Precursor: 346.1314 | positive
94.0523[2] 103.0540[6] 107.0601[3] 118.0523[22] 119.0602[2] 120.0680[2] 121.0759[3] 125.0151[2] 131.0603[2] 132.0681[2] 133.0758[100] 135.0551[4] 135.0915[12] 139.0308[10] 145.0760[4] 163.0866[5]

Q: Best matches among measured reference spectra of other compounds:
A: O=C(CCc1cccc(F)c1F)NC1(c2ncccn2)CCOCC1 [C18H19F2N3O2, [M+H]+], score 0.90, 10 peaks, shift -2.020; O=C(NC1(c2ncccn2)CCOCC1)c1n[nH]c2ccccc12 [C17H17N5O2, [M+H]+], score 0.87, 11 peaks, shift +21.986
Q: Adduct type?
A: [M+H]+
Q: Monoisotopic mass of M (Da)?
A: 345.1244
Q: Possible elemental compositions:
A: C18H20ClN3O2 (-0.8 ppm), C15H24Cl2F3N (+1.0 ppm), C11H19F4N5OS (-1.5 ppm), C14H21FN3O4P (-3.6 ppm); 28 CHNOPSFCl formulas within 5 ppm
Q: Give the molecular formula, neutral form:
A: C18H20ClN3O2
Q: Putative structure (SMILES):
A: O=C(CCc1cccc(Cl)c1)NC1(c2ncccn2)CCOCC1
Q: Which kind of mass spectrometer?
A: Orbitrap ID-X
Q: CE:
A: NCE 60
